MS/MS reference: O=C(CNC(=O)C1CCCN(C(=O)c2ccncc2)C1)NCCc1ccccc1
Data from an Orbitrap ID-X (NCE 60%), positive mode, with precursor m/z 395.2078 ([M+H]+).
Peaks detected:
- > 30 %: 106.028 [C6H4NO+]
- 5–30 %: 78.033 [C5H4N+] / 105.069 [C8H9+] / 189.102 [C11H13N2O+] / 217.097 [C12H13N2O2+]
- ≤ 5 %: 246.123 [C13H16N3O2+] / 96.044 [C5H6NO+] / 51.023 [C4H3+]
